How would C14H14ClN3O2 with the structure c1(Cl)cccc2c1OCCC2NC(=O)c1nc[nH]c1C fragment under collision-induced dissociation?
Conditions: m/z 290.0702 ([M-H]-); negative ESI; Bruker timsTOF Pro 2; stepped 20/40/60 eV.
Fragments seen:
**major, >30%** 290.070 [C14H13ClN3O2-] 182.038 [C9H9ClNO-] 154.007 [C7H5ClNO-] 124.052 [C5H6N3O-]
**moderate, 5-30%** 262.039 [C12H9ClN3O2-] 208.017 [C10H7ClNO2-] 151.991 [C7H3ClNO-] 126.995 [C6H4ClO-] 91.019 [C6H3O-] 81.046 [C4H5N2-]
**minor, <5%** 162.067 [C8H8N3O-]
CCS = 171.5
